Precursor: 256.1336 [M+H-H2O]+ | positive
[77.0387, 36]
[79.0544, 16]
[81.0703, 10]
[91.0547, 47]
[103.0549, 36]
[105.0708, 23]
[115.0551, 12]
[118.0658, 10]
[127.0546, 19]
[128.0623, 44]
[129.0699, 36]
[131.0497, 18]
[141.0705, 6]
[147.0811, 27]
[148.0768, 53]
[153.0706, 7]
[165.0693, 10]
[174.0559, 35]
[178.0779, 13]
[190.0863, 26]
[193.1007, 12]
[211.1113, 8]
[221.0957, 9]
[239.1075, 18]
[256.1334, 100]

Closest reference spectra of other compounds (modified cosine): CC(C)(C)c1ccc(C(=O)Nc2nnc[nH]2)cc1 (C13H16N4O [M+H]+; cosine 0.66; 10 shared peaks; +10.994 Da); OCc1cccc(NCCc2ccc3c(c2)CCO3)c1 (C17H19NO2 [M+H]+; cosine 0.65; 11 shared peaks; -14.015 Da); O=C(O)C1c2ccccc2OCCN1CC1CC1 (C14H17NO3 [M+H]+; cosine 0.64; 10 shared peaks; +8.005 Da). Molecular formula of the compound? C16H19NO3. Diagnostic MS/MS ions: 91.0547 = benzyl/tropylium, 77.0387 = phenyl. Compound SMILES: O=C(O)c1cccc(CCNC(=O)C2CC2C2CC2)c1. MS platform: Bruker timsTOF Pro 2. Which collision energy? 20/40/60 eV combined. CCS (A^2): 163.4.
